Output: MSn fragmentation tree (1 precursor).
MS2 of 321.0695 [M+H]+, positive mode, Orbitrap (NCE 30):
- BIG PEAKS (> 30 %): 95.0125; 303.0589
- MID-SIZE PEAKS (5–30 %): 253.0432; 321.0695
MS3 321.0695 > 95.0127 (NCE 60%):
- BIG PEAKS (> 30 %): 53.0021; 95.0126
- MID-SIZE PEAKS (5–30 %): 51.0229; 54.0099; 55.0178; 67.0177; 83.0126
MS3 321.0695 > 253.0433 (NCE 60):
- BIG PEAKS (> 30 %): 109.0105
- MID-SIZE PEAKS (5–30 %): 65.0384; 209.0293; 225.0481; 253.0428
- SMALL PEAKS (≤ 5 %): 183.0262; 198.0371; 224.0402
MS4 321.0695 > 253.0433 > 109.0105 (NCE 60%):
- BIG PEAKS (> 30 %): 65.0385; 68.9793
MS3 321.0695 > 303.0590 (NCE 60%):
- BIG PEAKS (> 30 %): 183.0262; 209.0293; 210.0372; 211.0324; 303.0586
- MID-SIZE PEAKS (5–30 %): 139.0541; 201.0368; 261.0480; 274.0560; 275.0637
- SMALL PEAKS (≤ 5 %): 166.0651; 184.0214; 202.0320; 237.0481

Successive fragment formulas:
C18H13N2O2S+ -(C13H10N2S)-> C5H3O2+
C18H13N2O2S+ -(C4H4O)-> C14H9N2OS+
C18H13N2O2S+ -(H2O)-> C18H11N2OS+
Provide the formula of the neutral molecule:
C18H12N2O2S
Best-matching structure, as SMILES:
O=C(Nc1ccccc1-c1nc2ccccc2s1)c1ccco1
